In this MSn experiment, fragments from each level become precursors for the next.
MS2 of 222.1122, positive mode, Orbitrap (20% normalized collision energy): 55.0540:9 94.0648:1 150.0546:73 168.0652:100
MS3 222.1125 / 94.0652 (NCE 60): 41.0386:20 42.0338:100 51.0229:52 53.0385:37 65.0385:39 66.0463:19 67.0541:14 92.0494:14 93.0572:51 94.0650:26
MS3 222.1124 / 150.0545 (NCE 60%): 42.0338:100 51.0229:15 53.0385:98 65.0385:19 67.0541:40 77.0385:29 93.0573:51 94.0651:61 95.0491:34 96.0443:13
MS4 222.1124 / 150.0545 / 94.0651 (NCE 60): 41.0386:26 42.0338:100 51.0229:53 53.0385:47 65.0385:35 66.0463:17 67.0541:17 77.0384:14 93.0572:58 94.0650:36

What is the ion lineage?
C12H16NO3+, minus C6H8O3 gives C6H8N+
C12H16NO3+, minus C4H8O gives C8H8NO2+, minus C2O2 gives C6H8N+
adduct: [M+H]+
formula: C12H15NO3
smiles: Cc1cc(C)c(C(=O)O)c(OC2CCC2)n1
name: 2-cyclobutoxy-4,6-dimethylpyridine-3-carboxylic acid
